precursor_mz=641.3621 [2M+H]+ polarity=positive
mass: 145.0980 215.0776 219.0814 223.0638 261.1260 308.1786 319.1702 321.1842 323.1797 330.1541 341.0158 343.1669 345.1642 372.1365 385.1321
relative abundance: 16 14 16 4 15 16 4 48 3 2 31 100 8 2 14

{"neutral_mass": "320.1770", "formula": "C14H28N2O4S", "fragments": "321.1842 C14H29N2O4S+, 261.1260 C11H21N2O3S+, 145.0980 C6H13N2O2+", "smiles": "CNC(=O)C1CN(S(=O)(=O)CC(C(C)C)C(C)C)CCO1", "instrument": "Bruker timsTOF Pro 2", "collision_energy": "40 eV", "ccs": "237.5"}
